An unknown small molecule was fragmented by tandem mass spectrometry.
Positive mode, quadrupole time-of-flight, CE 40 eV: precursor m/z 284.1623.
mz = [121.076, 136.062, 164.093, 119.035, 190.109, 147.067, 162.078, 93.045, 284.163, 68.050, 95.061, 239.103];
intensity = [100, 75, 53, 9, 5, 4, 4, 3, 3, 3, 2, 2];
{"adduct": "[M+H]+", "formula": "C14H17N7", "smiles": "CCn1cnc2c(NC(C)c3nccc(C)n3)ncnc21", "name": "9-ethyl-N-[1-(4-methylpyrimidin-2-yl)ethyl]-9H-purin-6-amine"}
